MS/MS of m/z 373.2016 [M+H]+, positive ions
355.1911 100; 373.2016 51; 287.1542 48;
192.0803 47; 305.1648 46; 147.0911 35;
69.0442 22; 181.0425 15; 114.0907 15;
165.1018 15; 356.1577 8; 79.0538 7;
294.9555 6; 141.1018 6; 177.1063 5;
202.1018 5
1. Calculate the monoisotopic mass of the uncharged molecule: 372.1950
2. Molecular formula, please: C23H24N4O
3. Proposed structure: N#Cc1ccccc1-c1ccc(CNC2CC(Cn3cccn3)CC2O)cc1
4. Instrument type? Orbitrap ID-X
5. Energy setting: NCE 20%
